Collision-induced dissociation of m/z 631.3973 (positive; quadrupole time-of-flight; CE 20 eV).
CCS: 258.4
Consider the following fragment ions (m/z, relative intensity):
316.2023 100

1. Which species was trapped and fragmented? [2M+H]+
2. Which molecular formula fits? C18H25N3O2
3. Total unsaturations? 8
